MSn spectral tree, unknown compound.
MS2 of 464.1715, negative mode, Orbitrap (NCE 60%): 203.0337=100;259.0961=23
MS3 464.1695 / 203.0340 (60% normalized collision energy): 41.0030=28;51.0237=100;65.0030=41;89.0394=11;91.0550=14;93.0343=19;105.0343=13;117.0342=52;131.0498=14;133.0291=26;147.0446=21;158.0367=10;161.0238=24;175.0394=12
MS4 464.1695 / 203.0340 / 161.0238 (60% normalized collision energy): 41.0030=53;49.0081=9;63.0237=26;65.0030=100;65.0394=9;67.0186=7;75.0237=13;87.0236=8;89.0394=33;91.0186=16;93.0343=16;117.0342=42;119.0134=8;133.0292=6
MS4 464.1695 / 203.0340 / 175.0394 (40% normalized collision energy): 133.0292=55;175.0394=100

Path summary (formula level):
C26H26NO7-, minus C15H19NO3 gives C11H7O4-, minus C2H2O gives C9H5O3-
C26H26NO7-, minus C15H19NO3 gives C11H7O4-, minus CO gives C10H7O3-
Which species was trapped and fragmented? [M-H]-
Which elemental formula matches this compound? C26H27NO7
What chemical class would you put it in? Organic acids and derivatives / Carboxylic acids and derivatives
Inferred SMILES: O(CC(=O)NC(Cc1ccccc1)C(=O)O)c1cc2c(c3oc(=O)cc(C)c13)CCC(C)(C)O2
